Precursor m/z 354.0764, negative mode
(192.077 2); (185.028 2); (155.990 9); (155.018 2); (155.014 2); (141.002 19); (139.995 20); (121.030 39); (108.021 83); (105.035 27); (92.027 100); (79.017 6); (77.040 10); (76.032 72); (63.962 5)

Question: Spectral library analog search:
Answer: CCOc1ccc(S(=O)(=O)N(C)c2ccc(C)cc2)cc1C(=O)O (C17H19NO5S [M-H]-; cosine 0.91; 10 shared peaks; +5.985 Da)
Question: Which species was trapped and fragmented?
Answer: [M-H]-
Question: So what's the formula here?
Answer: C14H17N3O6S
Question: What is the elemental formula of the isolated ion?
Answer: C14H16N3O6S-
Question: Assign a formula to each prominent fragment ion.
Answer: 141.002 C6H5O2S-, 121.030 C7H5O2-, 108.021 C4H2N3O-, 105.035 C7H5O-, 76.032 C6H4-
Question: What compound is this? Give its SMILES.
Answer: CCOc1ccc(S(=O)(=O)Nc2cn(C)nc2OC)cc1C(=O)O
Question: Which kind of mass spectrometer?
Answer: Bruker timsTOF Pro 2
Question: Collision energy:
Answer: 60 eV
Question: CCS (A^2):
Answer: 181.8
